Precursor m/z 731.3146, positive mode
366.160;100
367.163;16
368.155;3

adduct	[2M+H]+
formula	C16H23N5O3S
precursor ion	C32H47N10O6S2+
instrument	Bruker timsTOF Pro 2
collision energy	20/40/60 eV combined
ccs	264.6
